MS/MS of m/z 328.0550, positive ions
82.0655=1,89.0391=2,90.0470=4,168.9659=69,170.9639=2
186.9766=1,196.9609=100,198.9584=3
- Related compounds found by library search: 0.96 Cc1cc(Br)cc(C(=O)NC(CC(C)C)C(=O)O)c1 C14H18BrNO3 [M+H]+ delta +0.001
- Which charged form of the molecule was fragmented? [M+H]+
- Determine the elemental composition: C14H18BrNO3
- What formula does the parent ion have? C14H19BrNO3+
- Assign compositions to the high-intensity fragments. 196.9609 C8H6BrO+, 168.9659 C7H6Br+, 90.0470 C7H6+
- Resolved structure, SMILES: COC1CC(CO)N(C(=O)c2cc(Br)ccc2C)C1
- What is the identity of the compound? [(2S,4R)-1-(5-bromo-2-methylbenzoyl)-4-methoxypyrrolidin-2-yl]methanol
- Instrument: Bruker timsTOF Pro 2
- CE: 40 eV
- Collision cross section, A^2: 164.3
